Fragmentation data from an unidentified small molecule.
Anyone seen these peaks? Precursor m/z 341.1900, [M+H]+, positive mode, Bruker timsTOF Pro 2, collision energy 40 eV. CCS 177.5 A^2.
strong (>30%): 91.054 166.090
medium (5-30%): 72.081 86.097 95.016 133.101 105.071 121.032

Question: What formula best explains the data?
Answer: C17H28N2O3S
Question: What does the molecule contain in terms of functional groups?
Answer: urea, benzene ring
Question: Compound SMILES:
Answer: CCN(C(=O)NC(c1ccccc1)C(C)C)C(C)CS(C)(=O)=O
Question: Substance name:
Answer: 3-ethyl-3-(1-methanesulfonylpropan-2-yl)-1-(2-methyl-1-phenylpropyl)urea
